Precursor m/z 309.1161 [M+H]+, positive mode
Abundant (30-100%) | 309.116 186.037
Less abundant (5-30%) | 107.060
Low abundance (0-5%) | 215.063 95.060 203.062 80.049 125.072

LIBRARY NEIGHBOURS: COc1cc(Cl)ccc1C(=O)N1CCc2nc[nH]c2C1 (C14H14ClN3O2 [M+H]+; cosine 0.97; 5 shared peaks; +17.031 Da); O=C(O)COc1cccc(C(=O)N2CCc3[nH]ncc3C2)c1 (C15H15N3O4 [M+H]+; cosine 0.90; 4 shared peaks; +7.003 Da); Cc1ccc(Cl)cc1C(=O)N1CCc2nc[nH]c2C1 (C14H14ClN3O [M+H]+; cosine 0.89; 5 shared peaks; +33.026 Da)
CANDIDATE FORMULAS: C14H14F2N4O2 (+1.1 ppm), C11H20F4O3S (+6.2 ppm), C7H19F3N6S2 (+7.6 ppm), C7H19F2N4O5P (+8.8 ppm), C16H17FO5 (+9.2 ppm); 48 CHNOPSFCl formulas within 10 ppm
FORMULA: C14H14F2N4O2
SMILES: O=C(c1cccnc1OCC(F)F)N1CCc2[nH]ncc2C1
INSTRUMENT: Bruker timsTOF Pro 2
COLLISION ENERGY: 20 eV
CCS: 165.7
